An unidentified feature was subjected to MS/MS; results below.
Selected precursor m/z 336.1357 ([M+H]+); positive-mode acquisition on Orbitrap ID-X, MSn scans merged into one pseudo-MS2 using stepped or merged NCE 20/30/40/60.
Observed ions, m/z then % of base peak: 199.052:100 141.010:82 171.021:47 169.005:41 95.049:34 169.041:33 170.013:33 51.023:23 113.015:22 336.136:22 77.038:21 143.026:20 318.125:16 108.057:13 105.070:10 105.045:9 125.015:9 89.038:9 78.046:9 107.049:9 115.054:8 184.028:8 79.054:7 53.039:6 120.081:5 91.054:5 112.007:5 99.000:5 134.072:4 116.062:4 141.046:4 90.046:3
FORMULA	C18H22ClNO3
SMILES	CCOc1c(CNCC(O)c2ccccc2)cc(Cl)cc1OC
